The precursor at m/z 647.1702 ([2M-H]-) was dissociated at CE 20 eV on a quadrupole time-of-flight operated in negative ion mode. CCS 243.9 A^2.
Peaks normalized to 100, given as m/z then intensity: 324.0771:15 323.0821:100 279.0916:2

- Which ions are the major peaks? 323.0821 C13H15N4O4S-
- What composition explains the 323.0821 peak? C13H15N4O4S-
- Identify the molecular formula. C13H16N4O4S
- Detected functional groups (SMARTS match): carboxylic acid, sulfonamide, benzene ring
- What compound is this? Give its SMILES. Cc1ccc(S(=O)(=O)NCc2cnn(C)n2)c(C)c1C(=O)O
